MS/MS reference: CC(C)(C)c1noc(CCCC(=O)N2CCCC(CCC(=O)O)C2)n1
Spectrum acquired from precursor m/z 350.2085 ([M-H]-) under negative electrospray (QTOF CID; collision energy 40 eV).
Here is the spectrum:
{"Mz": [156.1031, 210.1133, 198.1141, 139.0884, 126.0932], "I": [100, 10, 6, 5, 3], "assignment": ["C8H14NO2-", "C11H16NO3-", "C10H16NO3-", "C7H11N2O-", "C7H12NO-"]}
Ion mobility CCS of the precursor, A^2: 204.2
